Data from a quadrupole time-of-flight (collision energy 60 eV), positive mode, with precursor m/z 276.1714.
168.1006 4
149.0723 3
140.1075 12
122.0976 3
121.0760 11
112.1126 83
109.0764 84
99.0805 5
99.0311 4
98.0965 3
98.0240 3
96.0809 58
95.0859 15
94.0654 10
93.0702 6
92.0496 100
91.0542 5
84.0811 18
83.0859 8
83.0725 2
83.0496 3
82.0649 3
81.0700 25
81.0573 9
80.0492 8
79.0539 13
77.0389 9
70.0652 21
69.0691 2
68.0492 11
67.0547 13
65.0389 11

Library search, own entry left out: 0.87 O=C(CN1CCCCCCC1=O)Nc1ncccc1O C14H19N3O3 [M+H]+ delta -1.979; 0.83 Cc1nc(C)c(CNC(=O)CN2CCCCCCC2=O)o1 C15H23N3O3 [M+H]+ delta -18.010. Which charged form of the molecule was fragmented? [M+H]+. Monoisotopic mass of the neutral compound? 275.1634. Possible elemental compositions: C15H21N3O2 (+2.7 ppm), C10H22ClN7 (+5.8 ppm), C12H25N3O2S (-9.5 ppm); 9 CHNOPSFCl formulas within 10 ppm. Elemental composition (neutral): C15H21N3O2. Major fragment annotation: 112.1126 C7H14N+; 109.0764 C6H9N2+; 96.0809 C6H10N+; 95.0859 C7H11+; 92.0496 C6H6N+; 84.0811 C5H10N+; 81.0700 C6H9+; 70.0652 C4H8N+. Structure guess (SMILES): O=C(CN1CCCCCCC1=O)Nc1cccc(C)n1.
